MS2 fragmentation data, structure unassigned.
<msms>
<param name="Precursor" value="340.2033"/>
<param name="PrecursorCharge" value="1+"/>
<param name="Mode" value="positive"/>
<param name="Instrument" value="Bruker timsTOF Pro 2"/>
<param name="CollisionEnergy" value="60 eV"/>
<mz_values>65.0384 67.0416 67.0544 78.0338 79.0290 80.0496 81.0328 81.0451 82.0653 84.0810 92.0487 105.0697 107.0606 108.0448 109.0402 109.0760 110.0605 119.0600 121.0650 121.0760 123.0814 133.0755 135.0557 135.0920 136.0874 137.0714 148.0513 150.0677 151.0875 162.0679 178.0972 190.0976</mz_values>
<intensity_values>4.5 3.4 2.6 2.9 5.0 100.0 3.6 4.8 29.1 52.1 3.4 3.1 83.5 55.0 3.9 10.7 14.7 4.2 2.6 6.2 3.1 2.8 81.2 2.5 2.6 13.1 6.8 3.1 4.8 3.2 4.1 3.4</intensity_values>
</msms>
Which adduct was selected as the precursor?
[M+H]+
Neutral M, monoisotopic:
339.1947
Ion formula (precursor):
C20H26N3O2+
Determine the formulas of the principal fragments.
137.0714 C7H9N2O+; 135.0557 C7H7N2O+; 110.0605 C6H8NO+; 108.0448 C6H6NO+; 107.0606 C6H7N2+; 84.0810 C5H10N+; 82.0653 C5H8N+; 80.0496 C5H6N+
Formula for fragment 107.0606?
C6H7N2+
Loss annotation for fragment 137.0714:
C13H17NO
Diagnostic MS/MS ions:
84.0810 = tetrahydropyridinium (piperidine type)
Top-ranked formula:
C20H25N3O2
Total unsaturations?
10
Present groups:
amide, benzene ring, piperidine, pyrimidine
Connectivity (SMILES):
CCc1ncncc1C(=O)N1CCC(Oc2cc(C)ccc2C)CC1
